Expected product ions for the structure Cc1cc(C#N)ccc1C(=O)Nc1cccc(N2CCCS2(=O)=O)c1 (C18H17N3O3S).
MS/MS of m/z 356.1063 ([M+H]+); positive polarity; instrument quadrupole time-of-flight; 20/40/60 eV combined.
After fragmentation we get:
144.045 999
356.107 928
116.050 755
264.114 465
89.039 211
147.056 73
122.060 51
130.066 47
